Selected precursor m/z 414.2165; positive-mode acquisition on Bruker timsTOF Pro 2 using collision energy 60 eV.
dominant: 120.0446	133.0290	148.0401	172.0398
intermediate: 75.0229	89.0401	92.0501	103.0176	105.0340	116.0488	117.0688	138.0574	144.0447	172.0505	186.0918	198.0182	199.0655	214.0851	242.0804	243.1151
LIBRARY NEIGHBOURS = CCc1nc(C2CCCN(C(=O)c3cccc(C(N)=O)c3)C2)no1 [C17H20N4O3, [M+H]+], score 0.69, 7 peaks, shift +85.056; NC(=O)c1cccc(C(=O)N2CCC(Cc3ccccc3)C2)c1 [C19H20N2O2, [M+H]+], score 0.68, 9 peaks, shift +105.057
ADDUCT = [M+NH4]+
NEUTRAL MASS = 396.1798
CANDIDATE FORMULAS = C16H22F2N8O2 (-1.8 ppm), C20H30Cl2N4 (-5.2 ppm), C21H24N4O4 (+7.4 ppm); 95 CHNOPSFCl formulas within 10 ppm
FORMULA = C21H24N4O4
PRECURSOR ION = C21H28N5O4+
DIAGNOSTIC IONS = 105.0340 = benzoyl
SMILES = NC(=O)c1cccc(C(=O)N2CC3CN(C(=O)c4cc(C(C)C)no4)CC3C2)c1
NAME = 3-[(3aR,6aS)-5-[3-(propan-2-yl)-1,2-oxazole-5-carbonyl]-octahydropyrrolo[3,4-c]pyrrole-2-carbonyl]benzamide
